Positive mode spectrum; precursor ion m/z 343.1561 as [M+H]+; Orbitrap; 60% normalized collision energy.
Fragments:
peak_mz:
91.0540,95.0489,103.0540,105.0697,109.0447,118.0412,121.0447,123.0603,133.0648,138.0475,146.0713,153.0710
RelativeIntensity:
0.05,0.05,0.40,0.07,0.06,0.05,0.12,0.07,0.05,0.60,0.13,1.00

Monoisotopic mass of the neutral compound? 342.1492. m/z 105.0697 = C8H9+. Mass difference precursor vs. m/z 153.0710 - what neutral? C9H10N4O. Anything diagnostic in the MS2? 109.0447 = fluorobenzyl; 91.0540 = benzyl/tropylium. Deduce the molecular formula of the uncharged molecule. C18H19FN4O2. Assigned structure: COc1ccc(C(C)NC(=O)Cn2nc(C)c3cccnc32)cc1F.
